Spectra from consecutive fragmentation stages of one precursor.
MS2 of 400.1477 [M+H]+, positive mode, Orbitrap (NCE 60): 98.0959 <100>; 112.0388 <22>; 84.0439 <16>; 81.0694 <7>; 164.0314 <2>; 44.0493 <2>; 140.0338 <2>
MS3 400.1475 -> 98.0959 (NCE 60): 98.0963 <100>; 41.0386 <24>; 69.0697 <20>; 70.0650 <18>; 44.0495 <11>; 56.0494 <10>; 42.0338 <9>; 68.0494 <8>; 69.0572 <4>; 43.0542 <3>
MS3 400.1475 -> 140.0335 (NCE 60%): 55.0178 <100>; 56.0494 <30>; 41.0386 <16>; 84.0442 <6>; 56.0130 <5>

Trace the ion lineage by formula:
C18H21F3N3O4+ -(C12H9F3N2O4)-> C6H12N+
C18H21F3N3O4+ -(C12H15F3N2O)-> C6H6NO3+
FORMULA: C18H20F3N3O4
SMILES: O=C(CN1C(=O)CCC1=O)N1CCC(COc2cccc(C(F)(F)F)n2)CC1
